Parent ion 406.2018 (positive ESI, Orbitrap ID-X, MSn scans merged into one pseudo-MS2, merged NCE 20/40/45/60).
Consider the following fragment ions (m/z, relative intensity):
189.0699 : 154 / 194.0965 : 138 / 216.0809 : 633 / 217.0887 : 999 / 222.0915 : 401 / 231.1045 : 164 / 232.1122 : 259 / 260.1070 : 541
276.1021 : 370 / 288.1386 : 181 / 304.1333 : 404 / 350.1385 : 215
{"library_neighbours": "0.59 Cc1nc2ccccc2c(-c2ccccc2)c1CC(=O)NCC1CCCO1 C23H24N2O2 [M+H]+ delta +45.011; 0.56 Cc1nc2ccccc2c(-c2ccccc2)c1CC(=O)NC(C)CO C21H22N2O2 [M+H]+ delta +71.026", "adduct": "[M+H]+", "candidate_formulas": "C25H27NO4 (+1.3 ppm), C23H32FNS2 (-3.7 ppm), C20H27F4NO3 (+4.5 ppm); 46 CHNOPSFCl formulas within 5 ppm", "formula": "C25H27NO4", "fragments": "260.1070 C18H14NO+; 217.0887 C16H11N+; 216.0809 C16H10N+", "smiles": "Cc1nc2ccccc2c(-c2ccc3c(c2)CCCO3)c1C(OC(C)(C)C)C(=O)O"}
